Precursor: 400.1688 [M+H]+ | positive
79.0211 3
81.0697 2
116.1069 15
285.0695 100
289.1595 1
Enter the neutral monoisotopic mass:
399.1617
Give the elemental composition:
C21H25N3O3S
Candidate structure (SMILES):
c12sc(NC(=O)c3cccnc3)c(C(=O)NC3CCC(O)CC3)c1CCCC2
Instrument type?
Orbitrap ID-X
Collision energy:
NCE 20%
